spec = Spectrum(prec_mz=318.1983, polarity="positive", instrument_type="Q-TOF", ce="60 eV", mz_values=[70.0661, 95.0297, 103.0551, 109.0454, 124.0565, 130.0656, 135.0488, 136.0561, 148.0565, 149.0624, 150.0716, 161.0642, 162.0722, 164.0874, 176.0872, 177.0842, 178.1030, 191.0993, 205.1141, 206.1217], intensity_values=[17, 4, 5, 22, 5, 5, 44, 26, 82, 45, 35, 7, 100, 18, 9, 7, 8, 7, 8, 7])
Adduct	[M+H]+
Formula	C18H24FN3O
Smiles	C1CN(c2ccc(F)cc2C(C)NCc2ccco2)CCN1C
